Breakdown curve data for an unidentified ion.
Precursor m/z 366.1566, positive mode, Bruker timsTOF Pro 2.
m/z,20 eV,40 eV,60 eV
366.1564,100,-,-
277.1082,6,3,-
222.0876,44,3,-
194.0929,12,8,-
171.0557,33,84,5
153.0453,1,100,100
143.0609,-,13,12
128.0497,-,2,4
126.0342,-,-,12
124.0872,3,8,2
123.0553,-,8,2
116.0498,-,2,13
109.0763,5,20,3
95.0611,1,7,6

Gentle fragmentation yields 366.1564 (C19H20N5O3+) as the main ion, while stronger fragmentation makes 153.0453 (C10H5N2+) the main ion.
adduct	[M+H]+
formula	C19H19N5O3
smiles	CN1C(=O)COC(C(=O)N2CCc3c(C#N)cccc32)C1c1cnn(C)c1
